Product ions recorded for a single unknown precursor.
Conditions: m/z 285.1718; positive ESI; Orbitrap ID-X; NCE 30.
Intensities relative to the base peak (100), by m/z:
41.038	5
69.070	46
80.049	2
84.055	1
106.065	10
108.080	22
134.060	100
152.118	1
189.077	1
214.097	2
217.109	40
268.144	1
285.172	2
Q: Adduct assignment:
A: [M+H]+
Q: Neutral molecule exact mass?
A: 284.1637
Q: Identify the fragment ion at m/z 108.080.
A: C7H10N+
Q: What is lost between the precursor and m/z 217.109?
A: C5H8
Q: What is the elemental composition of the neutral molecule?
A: C16H20N4O
Q: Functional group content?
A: amide, pyrazole
Q: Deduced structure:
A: CC(C1CC1)n1cc(NC(=O)c2cc[nH]c2C2CC2)cn1
